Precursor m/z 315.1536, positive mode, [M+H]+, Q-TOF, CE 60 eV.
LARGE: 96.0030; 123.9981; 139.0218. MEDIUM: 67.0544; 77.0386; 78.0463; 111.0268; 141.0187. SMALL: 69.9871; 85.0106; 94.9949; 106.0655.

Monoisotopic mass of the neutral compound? 314.1453
What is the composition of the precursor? C18H23N2OS+
Identify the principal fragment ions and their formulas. 139.0218 C7H7OS+; 123.9981 C6H4OS+; 111.0268 C6H7S+; 106.0655 C7H8N+; 96.0030 C5H4S+; 78.0463 C6H6+; 77.0386 C6H5+; 67.0544 C5H7+
Predicted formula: C18H22N2OS
Total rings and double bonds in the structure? 9
Functional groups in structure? amide, aniline nitrogen, benzene ring, pyrrolidine, thiophene
Putative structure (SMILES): c1cc(CC)sc1C(=O)NCC1CCN(c2ccccc2)C1
Name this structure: 5-ethyl-N-[(1-phenylpyrrolidin-3-yl)methyl]thiophene-2-carboxamide
